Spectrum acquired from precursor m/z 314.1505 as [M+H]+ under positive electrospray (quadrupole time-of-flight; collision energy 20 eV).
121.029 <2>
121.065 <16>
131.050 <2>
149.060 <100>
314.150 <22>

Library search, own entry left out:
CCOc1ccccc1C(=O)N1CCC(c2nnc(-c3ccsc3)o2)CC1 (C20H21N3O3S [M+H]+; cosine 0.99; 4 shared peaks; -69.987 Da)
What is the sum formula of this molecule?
C17H19N3O3
Annotate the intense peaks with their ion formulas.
149.060 C9H9O2+, 121.065 C8H9O+
Identify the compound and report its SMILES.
c1cccc(C(=O)N2CCc3c(ncn(C)c3=O)C2)c1OCC
